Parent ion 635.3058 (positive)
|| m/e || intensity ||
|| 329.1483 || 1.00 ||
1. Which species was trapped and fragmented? [2M+Na]+
2. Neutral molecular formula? C16H22N2O4
3. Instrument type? Bruker timsTOF Pro 2
4. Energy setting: 20/40/60 eV combined
5. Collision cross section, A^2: 236.6
